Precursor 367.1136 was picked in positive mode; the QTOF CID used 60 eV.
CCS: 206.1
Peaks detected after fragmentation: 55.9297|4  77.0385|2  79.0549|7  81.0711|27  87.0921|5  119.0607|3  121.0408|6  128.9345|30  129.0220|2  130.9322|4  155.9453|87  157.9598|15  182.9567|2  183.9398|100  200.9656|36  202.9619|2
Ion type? [M+H]+
Neutral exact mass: 366.1055
Give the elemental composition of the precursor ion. C16H24BrN4O+
Annotate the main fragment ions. 200.9656 C6H6BrN2O+, 183.9398 C6H3BrNO+, 157.9598 C5H5BrN+, 155.9453 C5H3BrN+, 121.0408 C6H5N2O+, 87.0921 C4H11N2+, 81.0711 C6H9+, 79.0549 C6H7+
What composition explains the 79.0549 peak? C6H7+
Neutral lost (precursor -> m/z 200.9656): C10H18N2
Assigned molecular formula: C16H23BrN4O
What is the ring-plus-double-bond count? 7
Which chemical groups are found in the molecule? amide, secondary amine, tertiary amine, pyridine, piperazine, aryl bromide
Putative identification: 3-bromo-N-[4-(piperazin-1-yl)cyclohexyl]pyridine-4-carboxamide
Putative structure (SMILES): O=C(NC1CCC(N2CCNCC2)CC1)c1ccncc1Br
